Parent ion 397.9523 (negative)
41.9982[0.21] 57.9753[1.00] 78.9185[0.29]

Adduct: [M-H]-
Formula: C15H14BrNO3S2
Fragments: 78.9185 Br-; 57.9753 CNS-; 41.9982 CNO-
Rdbe: 9
Smiles: CC(C)C(C(=O)O)N1C(=O)C(=Cc2ccc(Br)cc2)SC1=S
Name: BH3I-1
Instrument: Orbitrap ID-X
Collision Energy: NCE 60
